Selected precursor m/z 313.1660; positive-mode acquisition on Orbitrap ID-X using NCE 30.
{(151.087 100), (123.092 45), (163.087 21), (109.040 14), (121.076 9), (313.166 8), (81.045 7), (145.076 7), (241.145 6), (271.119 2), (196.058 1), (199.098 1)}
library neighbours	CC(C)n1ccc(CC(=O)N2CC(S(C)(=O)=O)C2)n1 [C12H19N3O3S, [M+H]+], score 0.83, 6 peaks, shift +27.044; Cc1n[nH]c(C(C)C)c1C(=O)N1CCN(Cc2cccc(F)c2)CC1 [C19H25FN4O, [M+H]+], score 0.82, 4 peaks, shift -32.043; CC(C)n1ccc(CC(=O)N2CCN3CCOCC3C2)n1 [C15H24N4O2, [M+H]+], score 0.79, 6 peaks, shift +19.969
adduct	[M+H]+
formula	C17H20N4O2
fragments	163.087 C9H11N2O+; 151.087 C8H11N2O+; 123.092 C7H11N2+
smiles	CC(C)n1ccc(CC(=O)N2CCC(=O)Nc3ccccc32)n1
